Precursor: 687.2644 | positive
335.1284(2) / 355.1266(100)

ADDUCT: [2M+Na]+
NEUTRAL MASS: 332.1372
FORMULA: C17H20N2O5
FRAGMENTS: 355.1266 C17H20N2NaO5+
RDBE: 9
INSTRUMENT: Bruker timsTOF Pro 2
COLLISION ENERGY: stepped 20/40/60 eV
CCS: 248.3
